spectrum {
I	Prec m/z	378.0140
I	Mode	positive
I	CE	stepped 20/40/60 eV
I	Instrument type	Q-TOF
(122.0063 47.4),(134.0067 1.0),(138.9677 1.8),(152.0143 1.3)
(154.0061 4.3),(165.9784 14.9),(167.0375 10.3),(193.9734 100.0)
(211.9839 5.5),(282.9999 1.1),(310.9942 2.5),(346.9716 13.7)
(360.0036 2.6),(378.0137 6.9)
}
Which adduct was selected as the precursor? [M+H]+
Molecular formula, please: C16H12ClN3O2S2
Propose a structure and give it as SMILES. CNC(=O)c1ccc(Cl)c(NC(=O)c2csc(-c3cccs3)n2)c1
Best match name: N-[2-chloro-5-(methylcarbamoyl)phenyl]-2-(thiophen-2-yl)-1,3-thiazole-4-carboxamide
